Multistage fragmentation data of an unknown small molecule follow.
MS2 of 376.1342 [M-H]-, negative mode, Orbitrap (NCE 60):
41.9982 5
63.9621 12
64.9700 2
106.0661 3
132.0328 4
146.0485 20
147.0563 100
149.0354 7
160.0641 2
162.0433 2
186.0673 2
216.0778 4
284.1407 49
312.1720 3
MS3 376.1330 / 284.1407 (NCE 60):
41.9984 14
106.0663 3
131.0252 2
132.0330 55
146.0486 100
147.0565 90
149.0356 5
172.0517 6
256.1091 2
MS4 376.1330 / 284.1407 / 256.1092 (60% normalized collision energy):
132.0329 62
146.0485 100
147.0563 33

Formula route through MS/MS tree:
C18H22N3O4S-, minus C2H4O2S gives C16H18N3O2-, minus C2H4 gives C14H14N3O2-
1. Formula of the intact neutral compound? C18H23N3O4S
2. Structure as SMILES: Cn1c(=O)[nH]c2ccc(C(=O)N3CCS(=O)(=O)C4(CCCCC4)C3)cc21
